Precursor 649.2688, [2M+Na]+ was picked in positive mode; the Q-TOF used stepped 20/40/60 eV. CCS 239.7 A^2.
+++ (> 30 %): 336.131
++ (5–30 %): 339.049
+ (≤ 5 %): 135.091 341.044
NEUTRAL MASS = 313.1402
FORMULA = C15H18F3N3O
RDBE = 7
GROUPS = nitrile; urea; benzene ring; trifluoromethyl
SMILES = CCN(CC(C)C#N)C(=O)NC(c1ccccc1)C(F)(F)F
NAME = 3-(2-cyano-2-methylethyl)-3-ethyl-1-(2,2,2-trifluoro-1-phenylethyl)urea
